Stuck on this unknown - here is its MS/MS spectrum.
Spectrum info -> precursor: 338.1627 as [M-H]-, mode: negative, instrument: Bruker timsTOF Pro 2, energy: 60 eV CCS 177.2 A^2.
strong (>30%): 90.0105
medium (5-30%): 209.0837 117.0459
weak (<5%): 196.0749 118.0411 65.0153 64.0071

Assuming [M-H]-, subtracting the adduct gives 338.1627 + 1.0073 = 339.1700 Da for the neutral.
Only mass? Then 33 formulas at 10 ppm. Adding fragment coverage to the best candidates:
C18H21N5O2 +1.3 ppm, 100%
C16H26N3O3P -3.5 ppm, 98%
C17H26ClN3O2 -4.1 ppm, 98%
C16H20F3N5 +8.5 ppm, 93%
Consensus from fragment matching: C18H21N5O2 (+1.3 ppm error, RDBE 11).
With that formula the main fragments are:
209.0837 C12H9N4-, loss of C6H11NO2
118.0411 C6H4N3-, loss of C12H16N2O2
90.0105 C4N3-, loss of C14H20N2O2
Final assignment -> N-[3-(5-amino-4-cyano-1-phenyl-1H-pyrazol-3-yl)propyl]oxolane-2-carboxamide, C18H21N5O2, N#Cc1c(CCCNC(=O)C2CCCO2)nn(-c2ccccc2)c1N
Closely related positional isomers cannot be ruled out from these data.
